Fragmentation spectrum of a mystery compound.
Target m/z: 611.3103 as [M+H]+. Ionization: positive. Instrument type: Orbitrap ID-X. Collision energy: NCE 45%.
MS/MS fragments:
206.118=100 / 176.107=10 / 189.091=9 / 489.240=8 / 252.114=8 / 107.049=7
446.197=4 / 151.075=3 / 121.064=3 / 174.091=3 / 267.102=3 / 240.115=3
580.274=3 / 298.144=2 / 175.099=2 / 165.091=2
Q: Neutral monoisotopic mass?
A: 610.3043
Q: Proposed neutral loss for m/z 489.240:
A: C8H10O
Q: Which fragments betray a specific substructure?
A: 121.064 = methoxybenzyl, 107.049 = hydroxybenzyl
Q: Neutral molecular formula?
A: C37H42N2O6
Q: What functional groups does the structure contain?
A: phenol; methoxy; tertiary amine; benzene ring
Q: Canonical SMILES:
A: COc1cc2c(cc1OC)C(Cc1ccc(O)c(Oc3cc4c(cc3OC)CCN(C)C4Cc3ccc(O)cc3)c1)N(C)CC2
Q: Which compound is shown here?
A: Liensinine
Q: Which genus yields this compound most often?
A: Nelumbo
